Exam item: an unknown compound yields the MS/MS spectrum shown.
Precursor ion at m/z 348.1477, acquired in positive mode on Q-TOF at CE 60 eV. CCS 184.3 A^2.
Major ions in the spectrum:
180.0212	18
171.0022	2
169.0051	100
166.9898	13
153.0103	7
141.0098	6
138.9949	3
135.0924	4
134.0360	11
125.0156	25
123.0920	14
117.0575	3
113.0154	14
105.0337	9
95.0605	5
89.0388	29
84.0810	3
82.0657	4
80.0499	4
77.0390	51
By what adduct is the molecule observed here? [M+H]+. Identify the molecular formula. C18H22ClN3O2. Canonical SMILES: Clc1cccc(C(=O)O)c1CN1CCC(c2cnn(CC)c2)CC1.
